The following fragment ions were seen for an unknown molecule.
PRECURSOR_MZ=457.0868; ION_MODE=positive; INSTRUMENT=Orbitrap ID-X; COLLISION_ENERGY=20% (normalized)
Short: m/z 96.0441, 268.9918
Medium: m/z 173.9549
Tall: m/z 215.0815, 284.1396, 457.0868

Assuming [M+H]+, subtracting the adduct gives 457.0868 - 1.0073 = 456.0795 Da for the neutral.
Elemental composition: C21H21BrN4O3, -0.4 ppm, RDBE 13.
What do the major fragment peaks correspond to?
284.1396 C16H18N3O2+, loss of C5H4BrNO
215.0815 C12H11N2O2+, loss of C9H11BrN2O
173.9549 C5H5BrNO+, loss of C16H17N3O2
Fragmentation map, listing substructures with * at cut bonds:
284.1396 *C1CCN(C(=O)c2cc(-c3cccc(OC)c3)nn2C)C1
215.0815 *C(=O)c1cc(-c2cccc(OC)c2)nn1C
173.9549 *Oc1ncccc1Br
The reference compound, COc1cccc(-c2cc(C(=O)N3CCC(Oc4ncccc4Br)C3)n(C)n2)c1, has the formula C21H21BrN4O3.
